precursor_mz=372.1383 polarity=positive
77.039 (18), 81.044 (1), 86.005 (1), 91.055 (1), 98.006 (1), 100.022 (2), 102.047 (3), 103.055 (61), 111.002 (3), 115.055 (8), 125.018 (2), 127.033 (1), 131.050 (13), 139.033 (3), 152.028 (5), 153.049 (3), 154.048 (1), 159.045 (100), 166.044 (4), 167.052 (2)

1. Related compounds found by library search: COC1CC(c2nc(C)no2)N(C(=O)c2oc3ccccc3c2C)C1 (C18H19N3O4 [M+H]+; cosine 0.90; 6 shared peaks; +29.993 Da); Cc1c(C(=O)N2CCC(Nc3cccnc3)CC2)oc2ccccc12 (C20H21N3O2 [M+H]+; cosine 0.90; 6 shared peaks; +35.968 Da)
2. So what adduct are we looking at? [M+H]+
3. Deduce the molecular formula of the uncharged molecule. C19H21N3O3S
4. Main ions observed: 159.045 C10H7O2+; 131.050 C9H7O+; 115.055 C9H7+; 103.055 C8H7+; 77.039 C6H5+
5. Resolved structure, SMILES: c1ccc2c(COCC)c(C(=O)N3CCN(c4nccs4)CC3)oc2c1
6. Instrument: Bruker timsTOF Pro 2
7. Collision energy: 60 eV
8. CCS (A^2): 186.1
